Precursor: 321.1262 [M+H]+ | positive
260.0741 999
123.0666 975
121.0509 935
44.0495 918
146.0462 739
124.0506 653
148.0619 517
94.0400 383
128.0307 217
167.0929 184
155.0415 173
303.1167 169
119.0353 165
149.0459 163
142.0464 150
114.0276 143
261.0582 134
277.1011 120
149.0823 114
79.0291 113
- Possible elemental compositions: C13H24ClF3OS (+0.2 ppm), C14H22F2N2S2 (-1.0 ppm), C14H14F2N6O (-2.5 ppm), C16H17F5O (-3.2 ppm), C16H23ClF2S (+3.8 ppm); 30 CHNOPSFCl formulas within 5 ppm
- What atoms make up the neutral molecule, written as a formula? C14H14F2N6O
- Major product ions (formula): 260.0741 C12H8F2N5+; 146.0462 C6H4N5+; 44.0495 C2H6N+
- Count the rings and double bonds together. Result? 10
- Compound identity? 2-((6-((3,4-difluorophenyl)amino)-1-methyl-1H-pyrazolo[3,4-d]pyrimidin-4-yl)amino)ethanol
- Inferred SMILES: Cn1ncc2c(NCCO)nc(Nc3ccc(F)c(F)c3)nc21
- Instrument: Orbitrap ID-X
- Energy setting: NCE 60
